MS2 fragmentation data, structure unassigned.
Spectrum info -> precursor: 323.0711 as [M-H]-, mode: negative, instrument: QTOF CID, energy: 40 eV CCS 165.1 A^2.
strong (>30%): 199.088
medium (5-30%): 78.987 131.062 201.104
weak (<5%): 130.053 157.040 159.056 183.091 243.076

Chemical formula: C14H16N2O5S. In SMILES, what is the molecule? CS(=O)(=O)N1CCc2c(NC(=O)C3CC3C(=O)O)cccc21.
